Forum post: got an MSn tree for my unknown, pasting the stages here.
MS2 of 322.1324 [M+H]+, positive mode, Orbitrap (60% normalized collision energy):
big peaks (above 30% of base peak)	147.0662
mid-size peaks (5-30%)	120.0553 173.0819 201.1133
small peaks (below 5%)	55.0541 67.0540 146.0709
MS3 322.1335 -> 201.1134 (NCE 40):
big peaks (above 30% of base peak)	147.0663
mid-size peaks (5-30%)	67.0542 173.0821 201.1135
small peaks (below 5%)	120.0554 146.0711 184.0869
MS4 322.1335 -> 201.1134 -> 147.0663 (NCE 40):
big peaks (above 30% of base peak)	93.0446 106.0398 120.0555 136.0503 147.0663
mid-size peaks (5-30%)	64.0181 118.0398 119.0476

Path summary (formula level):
C14H20N5O2S+ -(C3H7NO2S)-> C11H13N4+ -(C4H6)-> C7H7N4+
Empirical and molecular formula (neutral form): C14H19N5O2S. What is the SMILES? O=S(=O)(NC1CCN(c2nccn3nccc23)CC1)C1CC1.
